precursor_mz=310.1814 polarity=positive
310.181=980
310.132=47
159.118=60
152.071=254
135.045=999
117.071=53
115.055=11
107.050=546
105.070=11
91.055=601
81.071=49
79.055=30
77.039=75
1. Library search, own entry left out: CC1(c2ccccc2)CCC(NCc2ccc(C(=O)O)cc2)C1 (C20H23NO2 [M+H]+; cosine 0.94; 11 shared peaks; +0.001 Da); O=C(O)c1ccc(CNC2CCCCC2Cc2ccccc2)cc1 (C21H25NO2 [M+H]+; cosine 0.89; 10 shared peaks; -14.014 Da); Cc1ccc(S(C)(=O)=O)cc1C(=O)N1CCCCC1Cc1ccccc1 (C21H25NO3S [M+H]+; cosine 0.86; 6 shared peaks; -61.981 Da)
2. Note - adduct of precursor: [M+H]+
3. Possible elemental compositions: C14H29Cl2N3 (+0.9 ppm), C15H26F3NS (+1.0 ppm), C20H23NO2 (+4.0 ppm), C10H21F2N7O2 (+5.3 ppm); 19 CHNOPSFCl formulas within 10 ppm
4. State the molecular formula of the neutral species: C20H23NO2
5. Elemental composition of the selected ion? C20H24NO2+
6. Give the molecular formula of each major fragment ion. 135.045 C8H7O2+; 107.050 C7H7O+; 91.055 C7H7+
7. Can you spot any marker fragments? 91.055 = benzyl/tropylium; 77.039 = phenyl
8. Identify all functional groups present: carboxylic acid; secondary amine; benzene ring
9. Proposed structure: c1cccc(CC2CCC(NCc3ccc(C(=O)O)cc3)C2)c1
10. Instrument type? Bruker timsTOF Pro 2
11. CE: stepped 20/40/60 eV
